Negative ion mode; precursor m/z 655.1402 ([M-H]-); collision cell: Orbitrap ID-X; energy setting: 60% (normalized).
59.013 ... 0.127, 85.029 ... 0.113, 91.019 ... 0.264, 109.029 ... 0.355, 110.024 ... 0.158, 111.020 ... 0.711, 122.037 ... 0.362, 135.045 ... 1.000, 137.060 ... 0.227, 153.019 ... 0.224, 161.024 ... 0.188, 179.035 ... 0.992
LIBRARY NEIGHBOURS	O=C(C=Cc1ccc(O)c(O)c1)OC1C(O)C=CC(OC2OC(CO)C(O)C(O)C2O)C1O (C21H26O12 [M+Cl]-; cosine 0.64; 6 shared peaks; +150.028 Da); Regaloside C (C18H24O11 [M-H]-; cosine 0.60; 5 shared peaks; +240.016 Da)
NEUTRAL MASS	656.1490
FORMULA	C30H28N2O15
PRECURSOR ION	C30H27N2O15-
CLASS	Nucleosides, nucleotides, and analogues / Pyrimidine nucleosides
SMILES	C=C(Oc1cc(C(=O)OCC2OC(n3ccc(=O)[nH]c3=O)C(OC(C)=O)C2OC(=O)c2c(C)cc(O)cc2OC)ccc1O)C(=O)O
